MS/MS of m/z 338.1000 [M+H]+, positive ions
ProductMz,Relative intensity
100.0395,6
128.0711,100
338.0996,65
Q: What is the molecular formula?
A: C15H19N3O2S2
Q: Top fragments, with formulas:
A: 128.0711 C6H10NO2+; 100.0395 C4H6NO2+
Q: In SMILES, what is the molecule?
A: Cc1nc(SCCCN2CCOC2=O)c2c(C)c(C)sc2n1
Q: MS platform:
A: Bruker timsTOF Pro 2
Q: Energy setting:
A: 20 eV
Q: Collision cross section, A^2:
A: 173.5
